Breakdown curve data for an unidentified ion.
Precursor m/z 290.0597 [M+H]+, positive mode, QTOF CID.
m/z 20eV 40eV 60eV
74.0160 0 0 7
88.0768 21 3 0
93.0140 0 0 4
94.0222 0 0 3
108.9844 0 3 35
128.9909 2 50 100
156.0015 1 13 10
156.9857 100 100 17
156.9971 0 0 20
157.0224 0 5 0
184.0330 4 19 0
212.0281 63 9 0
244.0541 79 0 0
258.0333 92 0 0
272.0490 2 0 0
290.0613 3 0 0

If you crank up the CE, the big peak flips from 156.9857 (C7H3ClFO+) to 128.9909 (C6H3ClF+).
{"fragments": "258.0333 C11H10ClFNO3+, 244.0541 C11H12ClFNO2+, 212.0281 C10H8ClFNO+, 184.0330 C9H8ClFN+, 156.9857 C7H3ClFO+, 156.0015 C7H4ClFN+, 128.9909 C6H3ClF+, 108.9844 C6H2Cl+", "formula": "C12H13ClFNO4", "smiles": "Fc1cc(C(=O)NC(C)(COC)C(=O)O)ccc1Cl"}
